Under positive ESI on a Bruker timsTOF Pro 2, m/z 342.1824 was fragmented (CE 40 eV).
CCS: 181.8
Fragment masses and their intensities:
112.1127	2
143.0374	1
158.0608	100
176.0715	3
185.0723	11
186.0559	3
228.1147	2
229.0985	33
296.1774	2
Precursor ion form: [M+H]+. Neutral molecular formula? C19H23N3O3. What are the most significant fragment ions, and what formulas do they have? 229.0985 C13H13N2O2+; 186.0559 C11H8NO2+; 185.0723 C11H9N2O+; 158.0608 C10H8NO+. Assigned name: 4-(6-methoxyquinoline-2-carbonyl)-3-(2-methylpropyl)piperazin-2-one. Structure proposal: COc1ccc2nc(C(=O)N3CCNC(=O)C3CC(C)C)ccc2c1.
